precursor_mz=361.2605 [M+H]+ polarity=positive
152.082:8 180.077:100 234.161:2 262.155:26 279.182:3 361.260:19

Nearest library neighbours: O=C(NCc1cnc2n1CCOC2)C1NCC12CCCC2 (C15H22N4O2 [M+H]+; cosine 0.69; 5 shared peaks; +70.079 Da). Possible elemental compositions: C17H33FN4O3 (-1.2 ppm), C20H32N4O2 (+1.9 ppm), C19H37ClN2O2 (-3.1 ppm), C17H33F5N2 (-8.8 ppm); 18 CHNOPSFCl formulas within 10 ppm. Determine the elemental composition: C20H32N4O2. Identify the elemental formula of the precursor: C20H33N4O2+. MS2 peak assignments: 262.155 C14H20N3O2+; 180.077 C8H10N3O2+; 152.082 C7H10N3O+. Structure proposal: CCN(CC(=O)N1CCCCCC1)C(=O)c1ccn(C2CCCCC2)n1. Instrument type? Bruker timsTOF Pro 2. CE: 20 eV. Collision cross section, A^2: 188.5.
